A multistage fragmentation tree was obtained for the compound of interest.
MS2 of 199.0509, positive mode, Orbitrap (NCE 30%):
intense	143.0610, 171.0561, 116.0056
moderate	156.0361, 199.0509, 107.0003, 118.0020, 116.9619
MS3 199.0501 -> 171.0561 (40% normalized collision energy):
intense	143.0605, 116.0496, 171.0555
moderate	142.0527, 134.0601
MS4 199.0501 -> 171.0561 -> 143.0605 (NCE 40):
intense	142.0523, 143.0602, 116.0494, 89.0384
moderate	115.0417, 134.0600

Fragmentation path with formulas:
C11H7N2O2+ -(CO)-> C10H7N2O+ -(CO)-> C9H7N2+
- What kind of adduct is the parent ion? [M+H-H2O]+
- Empirical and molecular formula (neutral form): C11H8N2O3
- Compound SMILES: O=C(O)c1ccc(-c2cccnc2)[nH]c1=O
